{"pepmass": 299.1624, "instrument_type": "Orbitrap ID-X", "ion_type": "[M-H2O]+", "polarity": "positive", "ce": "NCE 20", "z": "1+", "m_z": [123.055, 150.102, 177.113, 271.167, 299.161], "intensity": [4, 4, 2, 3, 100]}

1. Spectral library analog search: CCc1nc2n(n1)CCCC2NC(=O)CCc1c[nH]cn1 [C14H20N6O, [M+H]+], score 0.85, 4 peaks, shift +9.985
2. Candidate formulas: C17H23N3O3 (-1.4 ppm), C8H25FN7O3P (-1.7 ppm), C10H20FN9O2 (+3.5 ppm), C17H26ClF2N (+4.2 ppm); 14 CHNOPSFCl formulas within 5 ppm
3. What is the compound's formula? C17H23N3O3
4. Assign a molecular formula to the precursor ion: C17H21N3O2+
5. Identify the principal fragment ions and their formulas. 271.167 C16H21N3O+, 150.102 C8H12N3+, 123.055 C6H7N2O+
6. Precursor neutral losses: CO (carbon monoxide) to 271.167
7. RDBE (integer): 8
8. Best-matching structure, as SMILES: COc1cc(C)cc(CNC(=O)NC2CC(=O)N(C3CC3)C2)c1
